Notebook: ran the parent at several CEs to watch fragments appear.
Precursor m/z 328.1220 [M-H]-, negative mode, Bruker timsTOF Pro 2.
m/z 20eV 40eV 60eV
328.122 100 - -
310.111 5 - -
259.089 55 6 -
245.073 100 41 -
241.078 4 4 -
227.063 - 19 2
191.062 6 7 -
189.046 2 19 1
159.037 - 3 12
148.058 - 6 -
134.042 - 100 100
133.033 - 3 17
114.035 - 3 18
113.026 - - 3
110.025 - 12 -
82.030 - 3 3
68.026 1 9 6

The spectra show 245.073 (C13H10FN2O2-) as the strongest signal at low energy, with 134.042 (C8H5FN-) taking its place at high energy.
Q: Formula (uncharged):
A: C16H16FN5O2
Q: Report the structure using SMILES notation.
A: N1(C(=O)c2cc3c(F)cccc3[nH]2)CCC(O)(Cn2ccnn2)C1
